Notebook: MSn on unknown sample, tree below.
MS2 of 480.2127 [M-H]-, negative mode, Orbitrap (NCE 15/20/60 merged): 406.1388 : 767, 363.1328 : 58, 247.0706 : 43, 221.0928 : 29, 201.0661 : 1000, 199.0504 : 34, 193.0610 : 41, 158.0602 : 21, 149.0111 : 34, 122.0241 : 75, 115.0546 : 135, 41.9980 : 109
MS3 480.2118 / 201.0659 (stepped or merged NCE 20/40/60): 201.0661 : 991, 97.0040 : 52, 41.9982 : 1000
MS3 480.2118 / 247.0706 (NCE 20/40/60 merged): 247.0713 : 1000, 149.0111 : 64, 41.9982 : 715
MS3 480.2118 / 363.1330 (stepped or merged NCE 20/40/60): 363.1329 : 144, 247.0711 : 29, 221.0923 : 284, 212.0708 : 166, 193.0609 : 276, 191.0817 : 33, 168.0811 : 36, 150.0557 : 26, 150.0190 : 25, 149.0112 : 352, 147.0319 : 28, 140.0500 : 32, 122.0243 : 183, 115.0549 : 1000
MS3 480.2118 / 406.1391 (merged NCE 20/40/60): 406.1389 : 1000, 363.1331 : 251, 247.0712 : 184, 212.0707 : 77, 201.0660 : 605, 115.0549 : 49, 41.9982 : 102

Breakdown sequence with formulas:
C26H30N3O6-, minus C15H21NO4 gives C11H9N2O2-
C26H30N3O6-, minus C14H19NO2 gives C12H11N2O4-
C26H30N3O6-, minus C5H11NO2 gives C21H19N2O4-
C26H30N3O6-, minus C4H10O gives C22H20N3O5-
FORMULA	C26H31N3O6
CLASS	Amino acids, peptides, and analogues
SMILES	CC(NC(=O)C1Cc2ccccc2CN1C(=O)OC(C)(C)C)C(=O)Nc1ccc2c(c1)OCCO2
